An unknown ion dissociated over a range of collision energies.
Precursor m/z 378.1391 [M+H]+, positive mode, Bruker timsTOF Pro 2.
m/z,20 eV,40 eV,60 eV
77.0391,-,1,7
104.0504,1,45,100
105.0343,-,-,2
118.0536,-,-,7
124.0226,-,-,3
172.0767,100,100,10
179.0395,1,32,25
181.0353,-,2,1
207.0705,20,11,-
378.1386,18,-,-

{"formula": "C20H19N5OS", "smiles": "CCn1c(SCc2nc(-c3ccccc3)oc2C)nnc1-c1ccncc1"}
